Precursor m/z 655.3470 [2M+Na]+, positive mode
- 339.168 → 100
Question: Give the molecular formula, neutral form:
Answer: C18H24N2O3
Question: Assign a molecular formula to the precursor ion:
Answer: C36H48N4NaO6+
Question: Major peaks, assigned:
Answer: 339.168 C18H24N2NaO3+
Question: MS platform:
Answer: Bruker timsTOF Pro 2
Question: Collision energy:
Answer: 60 eV
Question: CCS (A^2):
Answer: 261.9
